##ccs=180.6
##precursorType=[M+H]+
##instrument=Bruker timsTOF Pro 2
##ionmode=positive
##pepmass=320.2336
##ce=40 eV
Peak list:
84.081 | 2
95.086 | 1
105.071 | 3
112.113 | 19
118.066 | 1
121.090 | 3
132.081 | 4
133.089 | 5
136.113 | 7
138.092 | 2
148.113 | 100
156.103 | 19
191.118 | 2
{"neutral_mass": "319.2260", "precursor_ion": "C18H30N3O2+", "fragments": "156.103 C8H14NO2+, 148.113 C10H14N+, 136.113 C9H14N+, 133.089 C9H11N+, 132.081 C9H10N+, 121.090 C8H11N+, 112.113 C7H14N+", "formula": "C18H29N3O2", "rdbe": "6", "groups": "alcohol; aniline nitrogen; urea; benzene ring; pyrrolidine", "smiles": "c1cc(C)cc(N(C)C)c1CNC(=O)N1CCCC1C(C)(C)O"}
